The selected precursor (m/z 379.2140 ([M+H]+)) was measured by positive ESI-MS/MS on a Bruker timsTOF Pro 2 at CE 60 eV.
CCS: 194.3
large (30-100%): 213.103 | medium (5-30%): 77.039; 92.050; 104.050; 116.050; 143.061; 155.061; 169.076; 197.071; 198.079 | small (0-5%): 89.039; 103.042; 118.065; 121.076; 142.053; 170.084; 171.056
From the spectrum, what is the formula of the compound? C22H26N4O2. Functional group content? amide; alcohol; benzene ring; pyridine; pyrazole. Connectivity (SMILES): CC(C)c1cc(C(=O)N(CCCO)Cc2ccccn2)nn1-c1ccccc1.
